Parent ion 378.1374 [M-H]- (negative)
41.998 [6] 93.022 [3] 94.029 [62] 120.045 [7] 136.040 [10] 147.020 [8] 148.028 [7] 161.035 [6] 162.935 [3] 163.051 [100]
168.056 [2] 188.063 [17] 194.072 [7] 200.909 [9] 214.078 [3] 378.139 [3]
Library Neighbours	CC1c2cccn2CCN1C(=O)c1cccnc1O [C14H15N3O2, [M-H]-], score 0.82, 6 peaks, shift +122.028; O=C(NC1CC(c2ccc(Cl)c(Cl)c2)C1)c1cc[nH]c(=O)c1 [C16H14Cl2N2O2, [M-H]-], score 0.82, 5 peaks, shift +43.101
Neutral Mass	379.1445
Formula	C20H18FN5O2
Fragments	194.072 C12H8N3-; 188.063 C10H7FN3-; 163.051 C8H7N2O2-; 161.035 C8H5N2O2-; 147.020 C7H3N2O2-; 136.040 C7H6NO2-; 94.029 C5H4NO-; 41.998 CNO-
Diagnostic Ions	41.998 = cyanate
Smiles	O=C(c1cncc(O)c1)N1CCN(c2ncnc(-c3ccccc3)c2F)CC1
Instrument	Orbitrap ID-X
Collision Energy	NCE 60%
